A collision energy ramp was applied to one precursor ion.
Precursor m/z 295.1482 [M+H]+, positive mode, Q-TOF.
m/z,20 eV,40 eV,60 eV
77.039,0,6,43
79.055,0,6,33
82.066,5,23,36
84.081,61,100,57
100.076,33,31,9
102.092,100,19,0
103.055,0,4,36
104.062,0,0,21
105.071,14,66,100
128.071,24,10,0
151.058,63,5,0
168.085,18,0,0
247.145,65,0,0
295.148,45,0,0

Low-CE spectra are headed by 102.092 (C5H12NO+); high-CE spectra are headed by 105.071 (C8H9+).
FORMULA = C15H22N2O2S
SMILES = CSCc1cccc(CNC(=O)N2CCCC(O)C2)c1
